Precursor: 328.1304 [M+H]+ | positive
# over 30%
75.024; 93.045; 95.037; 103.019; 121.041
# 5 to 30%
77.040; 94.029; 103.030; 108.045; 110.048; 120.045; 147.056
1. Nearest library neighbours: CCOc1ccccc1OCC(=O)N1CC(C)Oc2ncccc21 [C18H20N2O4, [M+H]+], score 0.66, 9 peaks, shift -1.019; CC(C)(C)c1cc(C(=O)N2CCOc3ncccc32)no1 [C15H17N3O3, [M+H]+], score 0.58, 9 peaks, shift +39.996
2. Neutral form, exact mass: 327.1219
3. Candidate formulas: C15H22FN3S2 (-2.4 ppm), C17H17N3O4 (+3.7 ppm), C17H18ClN5 (-6.0 ppm), C14H21N3O4S (-6.6 ppm); 49 CHNOPSFCl formulas within 10 ppm
4. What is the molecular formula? C17H17N3O4
5. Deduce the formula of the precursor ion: C17H18N3O4+
6. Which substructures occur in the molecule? amide, benzene ring, pyridine
7. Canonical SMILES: CC1CN(C(=O)COc2ccc(C(N)=O)cc2)c2cccnc2O1
8. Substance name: 4-(2-{3-methyl-1H,2H,3H-pyrido[2,3-b][1,4]oxazin-1-yl}-2-oxoethoxy)benzamide
9. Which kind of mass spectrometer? Bruker timsTOF Pro 2
10. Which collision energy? 60 eV
